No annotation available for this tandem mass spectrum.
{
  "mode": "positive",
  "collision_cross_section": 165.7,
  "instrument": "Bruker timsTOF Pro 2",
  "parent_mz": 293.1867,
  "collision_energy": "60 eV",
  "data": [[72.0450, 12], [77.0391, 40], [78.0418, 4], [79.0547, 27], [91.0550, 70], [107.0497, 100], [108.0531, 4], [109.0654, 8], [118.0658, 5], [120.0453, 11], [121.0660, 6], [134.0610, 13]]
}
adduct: [M+H]+
formula: C16H24N2O3
smiles: CNC(=O)COc1ccccc1CN(C)C1CCCC1O
name: 2-[2-({[(1R,2R)-2-hydroxycyclopentyl](methyl)amino}methyl)phenoxy]-N-methylacetamide
